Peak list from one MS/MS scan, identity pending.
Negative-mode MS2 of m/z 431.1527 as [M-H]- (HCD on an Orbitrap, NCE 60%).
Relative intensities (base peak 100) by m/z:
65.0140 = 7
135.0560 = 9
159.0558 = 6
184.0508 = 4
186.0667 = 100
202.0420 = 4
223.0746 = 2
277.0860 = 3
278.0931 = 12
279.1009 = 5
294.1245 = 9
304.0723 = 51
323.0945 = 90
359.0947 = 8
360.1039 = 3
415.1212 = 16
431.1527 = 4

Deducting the [M-H]- adduct from the precursor gives 431.1527 + 1.0073 = 432.1600 Da.
Accurate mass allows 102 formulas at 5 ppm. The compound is C24H21FN4O3 (+0.5 ppm, 16 rings plus double bonds).
Fragment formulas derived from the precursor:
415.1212 C23H16FN4O3-, loss of CH4
359.0947 C20H12FN4O2-, loss of C4H8O
323.0945 C17H12FN4O2-, loss of C7H8O
304.0723 C17H10N3O3-, loss of C7H10FN
294.1245 C17H16N3O2-, loss of C7H4FNO
278.0931 C16H12N3O2-, loss of C8H8FNO
186.0667 C10H8N3O-, loss of C14H12FNO2
Likely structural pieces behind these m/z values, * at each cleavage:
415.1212 *Oc1ccc(C2C3=C(CCCC3=O)Nc3c(C(=O)Nc4ccc(F)cc4)cnn32)cc1
323.0945 *C1C2=C(CCCC2=O)Nc2c(C(=O)Nc3ccc(F)cc3)cnn21
304.0723 *Oc1ccc(C2C3=C(CCCC3=O)Nc3c(C(*)=O)cnn32)cc1
294.1245 *c1cnn2c1NC1=C(C(=O)CCC1)C2c1ccc(OC)cc1
Output: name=N-(4-FLUOROPHENYL)-9-(4-METHOXYPHENYL)-8-OXO-4H,5H,6H,7H,8H,9H-PYRAZOLO[3,2-B]QUINAZOLINE-3-CARBOXAMIDE; formula=C24H21FN4O3; smiles=COc1ccc(C2C3=C(CCCC3=O)Nc3c(C(=O)Nc4ccc(F)cc4)cnn32)cc1
